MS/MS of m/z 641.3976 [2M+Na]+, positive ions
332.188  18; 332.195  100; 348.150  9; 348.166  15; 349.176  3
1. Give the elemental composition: C16H27N3O3
2. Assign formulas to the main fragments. 332.195 C16H27N3NaO3+
3. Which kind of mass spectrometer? Bruker timsTOF Pro 2
4. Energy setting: 40 eV
5. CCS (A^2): 260.5
